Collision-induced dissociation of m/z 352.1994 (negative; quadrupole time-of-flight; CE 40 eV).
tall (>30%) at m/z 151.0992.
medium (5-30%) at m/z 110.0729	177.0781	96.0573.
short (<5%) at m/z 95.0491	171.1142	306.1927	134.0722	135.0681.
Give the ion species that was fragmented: [M+HCOO]-. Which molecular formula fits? C15H25N5O2. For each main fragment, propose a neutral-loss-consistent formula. 177.0781 C8H9N4O-; 171.1142 C8H15N2O2-; 151.0992 C7H11N4-; 110.0729 C5H8N3-; 96.0573 C4H6N3-; 95.0491 C6H7O-. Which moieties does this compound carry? urea. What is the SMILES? CCCC1(NC(=O)NC2CCc3nc(C)nn3C2)CCOC1.
